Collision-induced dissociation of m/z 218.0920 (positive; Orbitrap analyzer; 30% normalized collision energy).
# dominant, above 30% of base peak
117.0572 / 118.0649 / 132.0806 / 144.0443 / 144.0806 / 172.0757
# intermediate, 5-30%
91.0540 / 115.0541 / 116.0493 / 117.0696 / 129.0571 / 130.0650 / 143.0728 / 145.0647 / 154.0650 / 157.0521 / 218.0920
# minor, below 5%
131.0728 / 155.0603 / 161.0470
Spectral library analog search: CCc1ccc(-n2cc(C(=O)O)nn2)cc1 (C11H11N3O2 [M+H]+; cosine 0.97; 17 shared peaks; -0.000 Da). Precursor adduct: [M+H]+. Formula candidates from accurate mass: C8H15ClF3N (+1.0 ppm), C11H11N3O2 (-1.9 ppm), C6H12ClN7 (+2.1 ppm), C6H11F4N3O (+4.1 ppm). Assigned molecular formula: C11H11N3O2. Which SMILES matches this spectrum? CCc1ccccc1-n1cc(C(=O)O)nn1.
